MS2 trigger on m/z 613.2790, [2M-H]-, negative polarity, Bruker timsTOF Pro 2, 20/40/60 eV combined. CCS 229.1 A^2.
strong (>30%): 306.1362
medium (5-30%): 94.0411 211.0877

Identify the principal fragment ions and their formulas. 306.1362 C17H16N5O-, 211.0877 C13H11N2O-, 94.0411 C4H4N3-
Identify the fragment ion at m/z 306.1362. C17H16N5O-
Write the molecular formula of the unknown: C17H17N5O
double_bond_equivalents: 12
Give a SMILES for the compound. Cc1ccc(-c2cncc(C(=O)NC(C)c3nc[nH]n3)c2)cc1
